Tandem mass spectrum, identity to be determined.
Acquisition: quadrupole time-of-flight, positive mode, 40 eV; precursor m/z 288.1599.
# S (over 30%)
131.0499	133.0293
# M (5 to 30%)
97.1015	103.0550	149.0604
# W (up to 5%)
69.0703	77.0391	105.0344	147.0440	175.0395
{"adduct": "[M+H]+", "formula": "C17H21NO3", "smiles": "O=C(CC1OC(=O)c2ccccc21)NC1CCCCCC1"}
